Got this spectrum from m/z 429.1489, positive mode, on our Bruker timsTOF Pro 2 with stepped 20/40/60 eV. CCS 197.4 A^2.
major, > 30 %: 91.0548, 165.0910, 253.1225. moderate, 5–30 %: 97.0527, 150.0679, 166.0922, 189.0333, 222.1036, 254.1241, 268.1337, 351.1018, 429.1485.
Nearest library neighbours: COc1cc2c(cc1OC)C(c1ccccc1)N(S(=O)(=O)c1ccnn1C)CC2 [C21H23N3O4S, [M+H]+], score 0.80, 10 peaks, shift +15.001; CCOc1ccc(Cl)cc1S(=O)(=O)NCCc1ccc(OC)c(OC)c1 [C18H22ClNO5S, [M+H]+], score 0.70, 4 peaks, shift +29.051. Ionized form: [M+H]+. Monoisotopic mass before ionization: 428.1406. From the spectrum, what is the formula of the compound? C22H24N2O5S. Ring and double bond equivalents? 12. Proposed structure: COc1cc2c(cc1OC)C(c1ccccc1)N(S(=O)(=O)c1c(C)noc1C)CC2.
